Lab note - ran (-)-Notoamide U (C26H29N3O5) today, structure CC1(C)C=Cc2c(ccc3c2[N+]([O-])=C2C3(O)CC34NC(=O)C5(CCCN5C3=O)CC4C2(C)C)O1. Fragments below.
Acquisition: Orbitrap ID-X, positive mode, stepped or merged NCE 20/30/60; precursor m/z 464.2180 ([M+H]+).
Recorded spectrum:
tall, >30%: m/z 464.2180 [C26H30N3O5+] 176.1070 [C11H14NO+] 419.1967 [C25H27N2O4+] 436.2230 [C25H30N3O4+] 387.1710 [C24H23N2O3+] 408.2287 [C24H30N3O3+]
medium, 5-30%: m/z 217.1334 [C13H17N2O+] 186.0916 [C12H12NO+]
